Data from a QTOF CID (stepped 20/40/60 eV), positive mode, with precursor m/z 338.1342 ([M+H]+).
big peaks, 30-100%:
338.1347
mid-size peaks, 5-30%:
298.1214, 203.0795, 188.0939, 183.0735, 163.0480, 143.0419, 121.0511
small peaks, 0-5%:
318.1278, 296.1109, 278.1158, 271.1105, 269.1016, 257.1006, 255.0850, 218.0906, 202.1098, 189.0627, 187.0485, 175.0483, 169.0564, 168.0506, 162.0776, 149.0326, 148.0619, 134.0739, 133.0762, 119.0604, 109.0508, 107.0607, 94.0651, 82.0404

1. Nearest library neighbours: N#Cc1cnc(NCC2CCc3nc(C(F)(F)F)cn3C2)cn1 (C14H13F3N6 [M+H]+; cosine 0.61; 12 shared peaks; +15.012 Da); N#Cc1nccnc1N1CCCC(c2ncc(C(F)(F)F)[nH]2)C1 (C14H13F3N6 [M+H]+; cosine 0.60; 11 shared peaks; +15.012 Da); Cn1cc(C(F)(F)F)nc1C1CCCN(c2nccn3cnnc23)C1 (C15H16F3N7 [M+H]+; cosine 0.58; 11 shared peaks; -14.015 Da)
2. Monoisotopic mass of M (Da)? 337.1263
3. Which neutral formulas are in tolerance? C11H23F3NO5P (+1.0 ppm), C14H14F3N7 (+1.9 ppm), C18H18F3NO2 (-6.1 ppm), C9H17F2N9OS (+7.2 ppm), C17H21FNO3P (+7.8 ppm); 59 CHNOPSFCl formulas within 10 ppm
4. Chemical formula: C14H14F3N7
5. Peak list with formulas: 203.0795 C9H10F3N2+, 188.0939 C9H10N5+, 183.0735 C9H9F2N2+, 163.0480 C6H6F3N2+, 143.0419 C6H5F2N2+
6. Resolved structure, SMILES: C(F)(F)(F)c1cnc(C2CCCN(c3cncc4nncn34)C2)[nH]1
7. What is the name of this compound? 1-{[1,2,4]triazolo[4,3-a]pyrazin-5-yl}-3-[5-(trifluoromethyl)-1H-imidazol-2-yl]piperidine
